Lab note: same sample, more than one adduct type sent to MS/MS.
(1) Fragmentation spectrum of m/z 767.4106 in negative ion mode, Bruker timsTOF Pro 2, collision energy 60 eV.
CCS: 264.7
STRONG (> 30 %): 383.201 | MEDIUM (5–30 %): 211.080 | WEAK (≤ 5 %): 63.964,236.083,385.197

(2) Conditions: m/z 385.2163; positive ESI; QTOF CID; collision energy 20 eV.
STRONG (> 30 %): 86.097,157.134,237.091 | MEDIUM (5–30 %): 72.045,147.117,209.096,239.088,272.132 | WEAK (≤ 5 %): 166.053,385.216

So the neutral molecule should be 384.2089 from 767.4106 as [2M-H]-, 384.2090 from 385.2163 as [M+H]+.
Formula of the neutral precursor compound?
C19H32N2O4S
Which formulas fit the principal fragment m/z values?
from the [2M-H]- precursor, 383.201 C19H31N2O4S-, 211.080 C11H15O2S-
Identify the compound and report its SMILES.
Cc1c(C)c(C)c(S(=O)(=O)NC(CC(C)C)C(=O)NCCO)c(C)c1C
